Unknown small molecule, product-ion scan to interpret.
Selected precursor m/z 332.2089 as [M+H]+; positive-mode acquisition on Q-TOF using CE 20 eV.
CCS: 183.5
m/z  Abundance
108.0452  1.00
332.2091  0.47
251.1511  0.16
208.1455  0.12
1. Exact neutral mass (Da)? 331.2008
2. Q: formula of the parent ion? C17H26N5O2+
3. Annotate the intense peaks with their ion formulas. 251.1511 C12H19N4O2+, 208.1455 C11H18N3O+, 108.0452 C6H6NO+
4. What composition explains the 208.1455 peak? C11H18N3O+
5. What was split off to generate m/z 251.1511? C5H7N
6. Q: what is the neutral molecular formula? C17H25N5O2
7. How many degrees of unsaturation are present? 8
8. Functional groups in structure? amide
9. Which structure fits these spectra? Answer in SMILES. Cn1ccc(C(=O)NC2CCCCC2Cc2nn(C)c(=O)n2C)c1
